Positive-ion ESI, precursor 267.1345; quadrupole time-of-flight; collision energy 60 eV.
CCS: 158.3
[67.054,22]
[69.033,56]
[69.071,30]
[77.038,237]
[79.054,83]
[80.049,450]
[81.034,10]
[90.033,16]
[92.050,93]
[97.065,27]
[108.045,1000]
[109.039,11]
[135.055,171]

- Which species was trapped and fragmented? [M+H]+
- Formula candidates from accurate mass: C13H18N2O4 (+2.1 ppm), C11H20F2N2OS (+2.9 ppm), C11H15FN6O (-7.2 ppm), C14H19FN2S (+7.2 ppm), C12H21F2O2P (+9.4 ppm); 17 CHNOPSFCl formulas within 10 ppm
- Deduce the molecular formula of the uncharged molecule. C13H18N2O4
- MS2 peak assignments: 135.055 C7H7N2O+; 108.045 C6H6NO+; 92.050 C6H6N+; 80.049 C5H6N+; 77.038 C6H5+
- Give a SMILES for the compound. Cc1cnc(C(=O)NC2(CCO)CCOC2)c(O)c1
